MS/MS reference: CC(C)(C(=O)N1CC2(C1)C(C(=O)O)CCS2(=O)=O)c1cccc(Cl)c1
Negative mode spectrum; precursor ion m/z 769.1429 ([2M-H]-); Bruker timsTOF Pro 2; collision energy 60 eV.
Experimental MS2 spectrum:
(120.0453, 0.026)[C7H6NO-]  (122.0599, 0.046)[C7H8NO-]  (153.0475, 1.000)[C9H10Cl-]  (274.1007, 0.348)[C16H17ClNO-]  (276.1162, 0.144)[C16H19ClNO-]  (318.0904, 0.242)[C17H17ClNO3-]  (384.0678, 0.131)[C17H19ClNO5S-]
CCS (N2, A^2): 260.9
